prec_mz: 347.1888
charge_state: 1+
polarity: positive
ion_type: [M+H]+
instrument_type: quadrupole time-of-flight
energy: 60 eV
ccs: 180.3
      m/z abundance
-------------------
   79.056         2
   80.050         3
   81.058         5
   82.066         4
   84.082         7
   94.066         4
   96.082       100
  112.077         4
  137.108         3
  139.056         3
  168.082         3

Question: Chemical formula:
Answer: C18H23FN4O2
Question: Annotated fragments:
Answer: 112.077 C6H10NO+, 96.082 C6H10N+, 84.082 C5H10N+, 82.066 C5H8N+
Question: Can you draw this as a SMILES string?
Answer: O=C(CN1CCCC1Cn1cccn1)NCCOc1cccc(F)c1
Question: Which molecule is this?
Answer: N-[2-(3-fluorophenoxy)ethyl]-2-{2-[(1H-pyrazol-1-yl)methyl]pyrrolidin-1-yl}acetamide
